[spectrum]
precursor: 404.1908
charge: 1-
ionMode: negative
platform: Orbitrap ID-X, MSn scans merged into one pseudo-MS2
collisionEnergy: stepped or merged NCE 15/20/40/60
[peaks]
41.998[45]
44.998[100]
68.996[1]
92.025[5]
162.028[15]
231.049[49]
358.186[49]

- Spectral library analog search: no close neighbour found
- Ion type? [M+HCOO]-
- Which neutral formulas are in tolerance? C14H29N7S2 (0.0 ppm), C13H31ClFN5OS (+1.1 ppm), C16H24F3N5O (-1.9 ppm), C13H25N7O5 (+2.5 ppm), C12H30ClN5O5 (-2.6 ppm); 19 CHNOPSFCl formulas within 5 ppm
- Molecular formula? C16H24F3N5O
- Interpreted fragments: 358.186 C16H23F3N5O-, 162.028 C5H3F3N3-, 92.025 C4H2N3-, 41.998 CNO-
- Which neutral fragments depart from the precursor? CH2O2 (formic acid from the adduct) to 358.186
- Indicative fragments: 41.998 = cyanate
- SMILES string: CC1(C)CCCN(C(=O)NCCNc2nccc(C(F)(F)F)n2)CC1
